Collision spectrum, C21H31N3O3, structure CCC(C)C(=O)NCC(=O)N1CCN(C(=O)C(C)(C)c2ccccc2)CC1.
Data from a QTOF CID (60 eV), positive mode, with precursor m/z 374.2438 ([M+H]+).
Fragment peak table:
79.055:5 85.065:2 86.096:3 87.092:18 91.055:100 119.086:69
Ion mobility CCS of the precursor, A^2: 193.1
